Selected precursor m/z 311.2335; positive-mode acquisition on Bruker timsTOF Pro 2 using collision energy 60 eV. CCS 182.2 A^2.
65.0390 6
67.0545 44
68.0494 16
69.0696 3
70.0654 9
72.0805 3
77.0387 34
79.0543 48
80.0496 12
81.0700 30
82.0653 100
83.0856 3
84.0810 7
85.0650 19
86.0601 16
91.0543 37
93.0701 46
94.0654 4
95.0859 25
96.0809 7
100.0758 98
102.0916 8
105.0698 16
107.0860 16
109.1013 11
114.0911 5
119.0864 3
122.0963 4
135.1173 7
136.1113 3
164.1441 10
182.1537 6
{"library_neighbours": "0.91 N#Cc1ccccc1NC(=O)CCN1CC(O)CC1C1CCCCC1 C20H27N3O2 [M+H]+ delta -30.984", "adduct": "[M+H]+", "neutral_mass": "310.2256", "formula": "C17H30N2O3", "fragments": "100.0758 C5H10NO+, 93.0701 C7H9+, 91.0543 C7H7+, 82.0653 C5H8N+, 81.0700 C6H9+, 79.0543 C6H7+, 77.0387 C6H5+, 67.0545 C5H7+", "smiles": "O=C(CN1CC(O)CC1C1CCCCC1)NCC1CCCO1"}
